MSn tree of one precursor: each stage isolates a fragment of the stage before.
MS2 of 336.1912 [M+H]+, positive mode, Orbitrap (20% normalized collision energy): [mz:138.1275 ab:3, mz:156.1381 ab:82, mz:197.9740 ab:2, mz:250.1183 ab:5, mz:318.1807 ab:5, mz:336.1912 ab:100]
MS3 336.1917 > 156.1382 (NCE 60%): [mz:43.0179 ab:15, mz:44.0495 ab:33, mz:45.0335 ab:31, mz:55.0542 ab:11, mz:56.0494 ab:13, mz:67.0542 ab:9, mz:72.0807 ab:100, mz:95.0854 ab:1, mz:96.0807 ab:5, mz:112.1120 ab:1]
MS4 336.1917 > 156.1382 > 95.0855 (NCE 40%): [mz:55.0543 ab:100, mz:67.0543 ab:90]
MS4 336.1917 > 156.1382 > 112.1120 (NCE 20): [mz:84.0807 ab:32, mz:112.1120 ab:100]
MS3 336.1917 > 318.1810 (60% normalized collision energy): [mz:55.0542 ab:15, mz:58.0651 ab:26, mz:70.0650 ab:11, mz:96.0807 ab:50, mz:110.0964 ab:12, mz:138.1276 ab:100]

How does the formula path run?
C17H26N3O4+ -(C8H8N2O3)-> C9H18NO+ -(C2H7NO)-> C7H11+
C17H26N3O4+ -(C8H8N2O3)-> C9H18NO+ -(C2H4O)-> C7H14N+
C17H26N3O4+ -(H2O)-> C17H24N3O3+
Formula	C17H25N3O4
Smiles	Cc1c(NC(=O)C(C)N2CCCC(C(C)O)C2)cccc1[N+](=O)[O-]
